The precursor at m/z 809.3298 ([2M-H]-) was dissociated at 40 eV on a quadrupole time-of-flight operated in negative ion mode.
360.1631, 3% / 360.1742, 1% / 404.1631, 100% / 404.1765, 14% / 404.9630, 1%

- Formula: C23H23N3O4
- What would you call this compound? (2S)-3-(1H-indol-3-yl)-2-{[4-(2-oxopiperidin-1-yl)phenyl]formamido}propanoic acid
- SMILES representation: O=C(NC(Cc1c[nH]c2ccccc12)C(=O)O)c1ccc(N2CCCCC2=O)cc1
